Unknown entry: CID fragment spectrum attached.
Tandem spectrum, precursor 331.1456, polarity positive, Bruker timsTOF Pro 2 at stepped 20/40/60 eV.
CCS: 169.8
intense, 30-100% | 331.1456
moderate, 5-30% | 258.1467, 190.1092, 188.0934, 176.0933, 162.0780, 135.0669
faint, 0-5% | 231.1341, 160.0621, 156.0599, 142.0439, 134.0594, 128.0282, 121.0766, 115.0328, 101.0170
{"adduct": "[M+H]+", "formula": "C14H18N8S", "smiles": "Cc1nsc(N2CCCN(c3ccc4nc(C)nn4n3)CC2)n1"}
